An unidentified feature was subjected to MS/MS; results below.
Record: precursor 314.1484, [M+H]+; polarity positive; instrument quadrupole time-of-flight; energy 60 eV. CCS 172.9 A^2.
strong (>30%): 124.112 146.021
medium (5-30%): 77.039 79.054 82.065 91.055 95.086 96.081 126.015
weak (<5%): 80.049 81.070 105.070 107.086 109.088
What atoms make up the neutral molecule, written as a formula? C15H18F3N3O
Tentative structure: C1C(N)C12CCC(NC(=O)c1cc(C(F)(F)F)ccn1)CC2
